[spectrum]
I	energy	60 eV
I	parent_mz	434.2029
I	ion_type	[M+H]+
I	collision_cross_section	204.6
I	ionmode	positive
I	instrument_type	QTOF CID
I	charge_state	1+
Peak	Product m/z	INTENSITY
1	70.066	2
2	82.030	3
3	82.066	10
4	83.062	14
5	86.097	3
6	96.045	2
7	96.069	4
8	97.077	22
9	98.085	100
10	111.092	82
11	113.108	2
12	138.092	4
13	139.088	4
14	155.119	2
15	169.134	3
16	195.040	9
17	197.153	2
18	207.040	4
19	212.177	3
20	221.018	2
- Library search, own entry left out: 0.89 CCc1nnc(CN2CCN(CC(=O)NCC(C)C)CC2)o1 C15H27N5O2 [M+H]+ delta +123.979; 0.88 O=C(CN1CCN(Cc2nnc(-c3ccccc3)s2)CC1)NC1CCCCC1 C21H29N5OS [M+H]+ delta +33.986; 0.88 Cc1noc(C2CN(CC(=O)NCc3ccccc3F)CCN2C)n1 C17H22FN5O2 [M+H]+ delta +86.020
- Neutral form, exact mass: 433.1948
- Anyone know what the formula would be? C21H28FN5O2S
- Formula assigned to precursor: C21H29FN5O2S+
- Which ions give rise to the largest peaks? 111.092 C6H11N2+, 98.085 C5H10N2+, 97.077 C5H9N2+, 83.062 C4H7N2+, 82.066 C5H8N+
- Fragment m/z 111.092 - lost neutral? C15H18FN3O2S
- Unsaturation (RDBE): 10
- Can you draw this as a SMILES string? CC(C)CNC(=O)CN1CCN(CC(=O)Nc2nc(-c3ccc(F)cc3)cs2)CC1
